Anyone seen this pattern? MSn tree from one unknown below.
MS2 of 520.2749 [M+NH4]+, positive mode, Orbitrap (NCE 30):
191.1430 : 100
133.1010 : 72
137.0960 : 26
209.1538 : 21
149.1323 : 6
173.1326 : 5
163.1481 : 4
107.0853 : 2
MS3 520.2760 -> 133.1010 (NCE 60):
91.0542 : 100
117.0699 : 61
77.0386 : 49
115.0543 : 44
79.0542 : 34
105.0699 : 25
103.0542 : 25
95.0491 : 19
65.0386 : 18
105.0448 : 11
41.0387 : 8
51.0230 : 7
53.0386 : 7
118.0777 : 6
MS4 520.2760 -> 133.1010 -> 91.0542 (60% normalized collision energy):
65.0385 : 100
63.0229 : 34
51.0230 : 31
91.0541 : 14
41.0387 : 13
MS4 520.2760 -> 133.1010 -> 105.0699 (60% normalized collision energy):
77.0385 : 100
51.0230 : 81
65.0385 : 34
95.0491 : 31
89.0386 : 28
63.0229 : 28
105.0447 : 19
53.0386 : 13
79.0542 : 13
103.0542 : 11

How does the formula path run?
C24H42NO11+ -(C14H29NO11)-> C10H13+ -(C3H6)-> C7H7+
C24H42NO11+ -(C14H29NO11)-> C10H13+ -(C2H4)-> C8H9+
{"formula": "C24H38O11", "np_class": "Terpenoids > Apocarotenoids", "name": "Salvionoside B", "smiles": "CC1=CC(=O)CC(C)(C)C1C=CC(C)OC1OC(CO)C(O)C(O)C1OC1OCC(O)(CO)C1O"}
